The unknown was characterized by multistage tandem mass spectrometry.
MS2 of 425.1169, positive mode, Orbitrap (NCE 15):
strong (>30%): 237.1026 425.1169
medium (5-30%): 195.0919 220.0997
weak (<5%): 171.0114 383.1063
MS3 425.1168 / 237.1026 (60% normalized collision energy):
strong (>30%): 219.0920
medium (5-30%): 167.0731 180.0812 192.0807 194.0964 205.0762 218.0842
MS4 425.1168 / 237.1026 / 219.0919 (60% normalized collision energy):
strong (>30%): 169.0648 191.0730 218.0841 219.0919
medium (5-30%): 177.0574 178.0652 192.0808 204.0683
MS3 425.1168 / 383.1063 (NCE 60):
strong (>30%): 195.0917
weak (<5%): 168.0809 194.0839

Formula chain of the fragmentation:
C22H21N2O5S+, minus C7H8O4S gives C15H13N2O+, minus H2O gives C15H11N2+
C22H21N2O5S+, minus C2H2O gives C20H19N2O4S+
Precursor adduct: [M+H]+
What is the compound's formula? C22H20N2O5S
Please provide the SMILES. COc1ccc(S(=O)(=O)N(C(C)=O)c2ccccc2C=Cc2cc[n+]([O-])cc2)cc1
